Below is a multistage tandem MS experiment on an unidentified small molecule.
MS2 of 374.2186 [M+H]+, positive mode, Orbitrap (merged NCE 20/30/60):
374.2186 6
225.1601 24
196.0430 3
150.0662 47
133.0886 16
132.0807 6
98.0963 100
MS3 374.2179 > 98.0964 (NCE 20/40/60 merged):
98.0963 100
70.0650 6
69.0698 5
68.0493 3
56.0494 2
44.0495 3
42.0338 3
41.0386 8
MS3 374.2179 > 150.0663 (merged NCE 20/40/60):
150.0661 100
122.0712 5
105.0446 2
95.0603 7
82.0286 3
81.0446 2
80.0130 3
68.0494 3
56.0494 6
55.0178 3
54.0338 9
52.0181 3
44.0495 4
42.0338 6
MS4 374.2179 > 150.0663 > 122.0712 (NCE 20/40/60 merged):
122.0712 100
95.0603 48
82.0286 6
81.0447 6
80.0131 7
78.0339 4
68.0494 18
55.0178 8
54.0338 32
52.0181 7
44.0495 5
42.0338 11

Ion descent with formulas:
C19H28N5O3+ -(C13H16N4O3)-> C6H12N+
C19H28N5O3+ -(C12H20N2O2)-> C7H8N3O+ -(CO)-> C6H8N3+
formula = C19H27N5O3
smiles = Cc1cn2nc(OCC3CCN(C(=O)NCC4CCCO4)CC3)ccc2n1
name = 4-[({2-methylimidazo[1,2-b]pyridazin-6-yl}oxy)methyl]-N-[(oxolan-2-yl)methyl]piperidine-1-carboxamide
